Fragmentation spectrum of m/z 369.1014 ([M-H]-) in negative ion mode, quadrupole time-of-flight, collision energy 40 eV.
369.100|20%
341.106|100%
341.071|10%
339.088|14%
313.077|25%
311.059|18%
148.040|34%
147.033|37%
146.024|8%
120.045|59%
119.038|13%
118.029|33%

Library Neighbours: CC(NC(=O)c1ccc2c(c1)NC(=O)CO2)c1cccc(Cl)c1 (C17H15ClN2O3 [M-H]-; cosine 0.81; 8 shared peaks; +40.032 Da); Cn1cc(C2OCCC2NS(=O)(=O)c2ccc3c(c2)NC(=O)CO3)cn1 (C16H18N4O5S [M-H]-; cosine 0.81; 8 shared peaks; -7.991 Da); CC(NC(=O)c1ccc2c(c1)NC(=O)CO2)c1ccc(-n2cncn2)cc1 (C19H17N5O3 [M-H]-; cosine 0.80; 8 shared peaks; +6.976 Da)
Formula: C20H19ClN2O3
Smiles: O=C1COc2ccc(C(=O)NC(c3ccc(Cl)cc3)C3CCC3)cc2N1
